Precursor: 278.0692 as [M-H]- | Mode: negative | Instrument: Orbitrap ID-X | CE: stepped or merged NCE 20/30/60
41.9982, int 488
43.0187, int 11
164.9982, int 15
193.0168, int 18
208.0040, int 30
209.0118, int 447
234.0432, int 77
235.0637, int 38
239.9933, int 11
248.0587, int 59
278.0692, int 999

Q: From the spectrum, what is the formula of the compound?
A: C13H14ClN3O2
Q: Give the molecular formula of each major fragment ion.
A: 248.0587 C12H11ClN3O-; 234.0432 C11H9ClN3O-; 41.9982 CNO-
Q: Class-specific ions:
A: 41.9982 = cyanate
Q: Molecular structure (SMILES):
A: C1(N2CCOCC2)=NC(=O)N(c2ccc(Cl)cc2)C1
Q: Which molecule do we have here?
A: Imepitoin
